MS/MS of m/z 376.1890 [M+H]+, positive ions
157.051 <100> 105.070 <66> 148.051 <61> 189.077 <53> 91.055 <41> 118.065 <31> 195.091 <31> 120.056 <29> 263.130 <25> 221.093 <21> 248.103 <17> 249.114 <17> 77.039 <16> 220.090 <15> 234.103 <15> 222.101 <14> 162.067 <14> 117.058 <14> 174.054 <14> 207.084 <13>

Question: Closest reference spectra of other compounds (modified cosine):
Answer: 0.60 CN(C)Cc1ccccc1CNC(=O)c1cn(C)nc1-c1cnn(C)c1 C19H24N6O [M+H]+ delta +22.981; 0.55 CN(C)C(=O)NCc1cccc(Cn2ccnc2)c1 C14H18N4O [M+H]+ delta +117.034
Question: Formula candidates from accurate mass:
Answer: C17H22FN7O2 (-0.5 ppm), C15H32F2NO3PS (+2.3 ppm), C20H21N7O (+2.6 ppm), C16H26F5NO3 (-4.2 ppm), C15H29F3NO4P (+8.2 ppm); 65 CHNOPSFCl formulas within 10 ppm
Question: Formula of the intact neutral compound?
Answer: C20H21N7O
Question: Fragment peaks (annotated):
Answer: 189.077 C9H9N4O+; 157.051 C8H5N4+; 120.056 C6H6N3+; 118.065 C8H8N+; 117.058 C8H7N+; 105.070 C8H9+; 91.055 C7H7+; 77.039 C6H5+
Question: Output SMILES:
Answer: c1cc(CNC(=O)c2cn(C)nc2-c2cnn(C)c2)cc(Cn2cccn2)c1
Question: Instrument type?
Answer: Bruker timsTOF Pro 2
Question: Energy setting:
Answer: 60 eV
Question: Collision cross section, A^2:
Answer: 185.1
